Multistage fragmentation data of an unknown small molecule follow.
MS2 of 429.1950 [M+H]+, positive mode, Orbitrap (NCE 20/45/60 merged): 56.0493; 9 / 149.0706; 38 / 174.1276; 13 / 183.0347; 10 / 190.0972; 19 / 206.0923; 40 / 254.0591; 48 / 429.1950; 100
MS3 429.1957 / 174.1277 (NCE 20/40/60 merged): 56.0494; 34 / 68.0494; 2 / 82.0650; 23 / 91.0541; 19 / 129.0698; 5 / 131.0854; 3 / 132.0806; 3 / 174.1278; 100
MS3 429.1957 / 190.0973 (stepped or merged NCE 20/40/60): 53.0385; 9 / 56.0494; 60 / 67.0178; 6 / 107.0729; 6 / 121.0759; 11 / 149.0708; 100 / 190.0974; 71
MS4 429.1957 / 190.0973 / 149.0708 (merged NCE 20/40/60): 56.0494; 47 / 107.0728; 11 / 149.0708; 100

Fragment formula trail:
C22H29N4O3S+, minus C10H13N3O3S gives C12H16N+
C22H29N4O3S+, minus C12H17NO2S gives C10H12N3O+, minus C2H3N gives C8H9N2O+
Deduce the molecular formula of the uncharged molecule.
C22H28N4O3S
Compound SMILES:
Cc1nnc(-c2c(S(=O)(=O)N3CCC(Cc4ccccc4)CC3)c(C)n(C)c2C)o1
